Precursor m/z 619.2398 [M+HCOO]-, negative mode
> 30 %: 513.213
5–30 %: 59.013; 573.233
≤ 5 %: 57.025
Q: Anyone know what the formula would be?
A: C30H38O11
Q: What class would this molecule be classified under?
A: Lipids and lipid-like molecules > Prenol lipids
Q: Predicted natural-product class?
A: Terpenoids > Triterpenoids
Q: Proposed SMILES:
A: CC(=O)OC1CC(O)C23COC(O)C1(C)C2CC(O)C1(C)C2C(=O)CC(c4ccoc4)C2(C)C(OC(C)=O)C(=O)C13
Q: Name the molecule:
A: Isochuanliansu
Q: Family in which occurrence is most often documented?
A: Meliaceae
Q: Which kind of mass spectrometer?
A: Orbitrap ID-X
Q: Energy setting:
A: 15% (normalized)
